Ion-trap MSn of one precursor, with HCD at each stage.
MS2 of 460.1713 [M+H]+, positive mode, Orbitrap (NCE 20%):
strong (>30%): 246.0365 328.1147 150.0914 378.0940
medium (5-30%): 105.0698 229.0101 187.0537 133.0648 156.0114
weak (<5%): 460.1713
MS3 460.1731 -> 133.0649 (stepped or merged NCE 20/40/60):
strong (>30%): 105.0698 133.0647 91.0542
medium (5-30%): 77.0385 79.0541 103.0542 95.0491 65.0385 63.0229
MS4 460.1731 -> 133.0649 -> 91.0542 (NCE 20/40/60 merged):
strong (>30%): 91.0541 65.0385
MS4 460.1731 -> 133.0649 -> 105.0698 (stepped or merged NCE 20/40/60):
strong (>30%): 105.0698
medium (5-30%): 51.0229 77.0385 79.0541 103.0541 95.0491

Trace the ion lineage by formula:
C23H30N3O3S2+ -(C14H21N3O2S2)-> C9H9O+ -(C2H2O)-> C7H7+
C23H30N3O3S2+ -(C14H21N3O2S2)-> C9H9O+ -(CO)-> C8H9+
Formula: C23H29N3O3S2
Smiles: CN(C1CCCCC1)S(=O)(=O)c1ccc(NC(=S)NC(=O)CCc2ccccc2)cc1
Name: N-({4-[cyclohexyl(methyl)sulfamoyl]phenyl}carbamothioyl)-3-phenylpropanamide
